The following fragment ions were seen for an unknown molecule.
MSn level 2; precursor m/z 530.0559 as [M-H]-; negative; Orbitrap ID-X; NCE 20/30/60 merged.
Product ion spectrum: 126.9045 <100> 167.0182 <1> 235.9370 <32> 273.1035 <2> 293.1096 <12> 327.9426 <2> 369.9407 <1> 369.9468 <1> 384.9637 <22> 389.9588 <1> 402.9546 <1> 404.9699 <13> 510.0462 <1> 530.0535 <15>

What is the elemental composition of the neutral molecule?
C21H21F3IN3O2
Structure, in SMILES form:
O=C(c1ccc(F)c(F)c1Nc1ccc(I)cc1F)N1CC(O)(C2CCCCN2)C1
What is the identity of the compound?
Cobimetinib
